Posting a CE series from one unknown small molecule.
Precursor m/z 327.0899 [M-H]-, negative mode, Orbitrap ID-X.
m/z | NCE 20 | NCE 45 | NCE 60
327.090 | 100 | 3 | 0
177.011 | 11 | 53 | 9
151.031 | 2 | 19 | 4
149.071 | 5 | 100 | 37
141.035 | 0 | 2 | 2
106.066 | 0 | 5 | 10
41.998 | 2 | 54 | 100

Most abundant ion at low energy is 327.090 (C18H16ClN2O2-); at high energy it is 41.998 (CNO-).
Q: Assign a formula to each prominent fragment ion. 177.011 C10H6ClO-; 151.031 C9H8Cl-; 149.071 C8H9N2O-; 106.066 C7H8N-; 41.998 CNO-. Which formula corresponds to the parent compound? C18H17ClN2O2. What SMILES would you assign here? Cc1ccc(NC(=O)C2CC2c2ccc(Cl)cc2)cc1C(N)=O.
